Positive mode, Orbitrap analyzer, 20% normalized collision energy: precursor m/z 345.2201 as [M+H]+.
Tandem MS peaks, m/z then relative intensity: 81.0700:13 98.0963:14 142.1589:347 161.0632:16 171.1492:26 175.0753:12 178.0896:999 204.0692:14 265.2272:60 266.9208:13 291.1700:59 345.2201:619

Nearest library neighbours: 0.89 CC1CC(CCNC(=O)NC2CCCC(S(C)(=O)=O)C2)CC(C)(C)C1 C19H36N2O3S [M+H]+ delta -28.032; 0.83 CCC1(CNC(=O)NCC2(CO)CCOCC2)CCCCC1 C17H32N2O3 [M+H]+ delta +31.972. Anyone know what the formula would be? C17H32N2O3S. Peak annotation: 265.2272 C16H29N2O+; 178.0896 C7H16NO2S+; 142.1589 C9H20N+. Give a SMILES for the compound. CC1CCCCC1CCNC(=O)NC1CCCC(S(C)(=O)=O)C1.
